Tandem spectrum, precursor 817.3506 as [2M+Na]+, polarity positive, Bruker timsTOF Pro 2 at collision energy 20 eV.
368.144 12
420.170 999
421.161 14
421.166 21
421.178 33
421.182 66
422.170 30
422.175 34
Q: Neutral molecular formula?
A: C22H24FN3O3
